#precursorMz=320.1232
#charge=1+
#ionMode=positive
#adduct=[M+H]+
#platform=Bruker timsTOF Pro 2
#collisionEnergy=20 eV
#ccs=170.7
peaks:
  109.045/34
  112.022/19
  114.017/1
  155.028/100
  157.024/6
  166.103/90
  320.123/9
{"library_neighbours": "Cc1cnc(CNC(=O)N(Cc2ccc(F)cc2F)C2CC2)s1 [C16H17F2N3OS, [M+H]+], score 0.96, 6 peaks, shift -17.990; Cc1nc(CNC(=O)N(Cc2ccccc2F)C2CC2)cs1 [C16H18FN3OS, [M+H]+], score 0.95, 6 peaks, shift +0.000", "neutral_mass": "319.1155", "formula": "C16H18FN3OS", "rdbe": "9", "smiles": "Cc1csc(CNC(=O)N(Cc2ccccc2F)C2CC2)n1", "name": "1-cyclopropyl-1-[(2-fluorophenyl)methyl]-3-[(4-methyl-1,3-thiazol-2-yl)methyl]urea"}
